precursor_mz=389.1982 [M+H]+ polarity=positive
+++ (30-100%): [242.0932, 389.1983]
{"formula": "C23H24N4O2", "smiles": "Cc1nc(-c2cccnc2)[nH]c(=O)c1CCC(=O)NC1(C)Cc2ccccc2C1", "instrument": "Bruker timsTOF Pro 2", "collision_energy": "20 eV", "ccs": "207.2"}
